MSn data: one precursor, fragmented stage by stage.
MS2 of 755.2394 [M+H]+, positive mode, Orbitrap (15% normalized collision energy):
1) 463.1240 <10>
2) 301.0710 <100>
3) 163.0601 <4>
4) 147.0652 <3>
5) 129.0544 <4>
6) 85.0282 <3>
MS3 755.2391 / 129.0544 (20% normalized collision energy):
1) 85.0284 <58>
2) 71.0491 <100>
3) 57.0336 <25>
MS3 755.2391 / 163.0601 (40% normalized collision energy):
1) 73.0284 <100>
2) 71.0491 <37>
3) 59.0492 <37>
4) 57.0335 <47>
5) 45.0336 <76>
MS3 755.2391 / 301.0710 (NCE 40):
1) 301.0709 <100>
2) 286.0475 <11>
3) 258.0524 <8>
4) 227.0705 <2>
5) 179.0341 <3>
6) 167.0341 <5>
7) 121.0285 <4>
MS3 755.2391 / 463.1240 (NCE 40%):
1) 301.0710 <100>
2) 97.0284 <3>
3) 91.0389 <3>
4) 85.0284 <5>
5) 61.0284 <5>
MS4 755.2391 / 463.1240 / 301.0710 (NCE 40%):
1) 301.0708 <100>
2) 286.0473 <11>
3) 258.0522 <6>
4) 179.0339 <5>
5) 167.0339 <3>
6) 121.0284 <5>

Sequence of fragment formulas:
C34H43O19+, minus C28H34O16 gives C6H9O3+
C34H43O19+, minus C28H32O14 gives C6H11O5+
C34H43O19+, minus C18H30O13 gives C16H13O6+
C34H43O19+, minus C12H20O8 gives C22H23O11+, minus C6H10O5 gives C16H13O6+
Empirical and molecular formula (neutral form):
C34H42O19
Class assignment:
Flavonoids / Flavonoid glycosides
Natural-product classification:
Shikimates and Phenylpropanoids > Flavonoids > Flavonols
Q: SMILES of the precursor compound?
COc1cc(O)c2c(=O)c(OC3OC(COC4OC(C)C(O)C(OC5OC(C)C(O)C(O)C5O)C4O)C(O)C(O)C3O)c(-c3ccc(O)cc3)oc2c1
Assigned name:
Catharticin
Reported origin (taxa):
Rhamnus thymifolius, Rhamnus disperma, Rhamnus cathartica
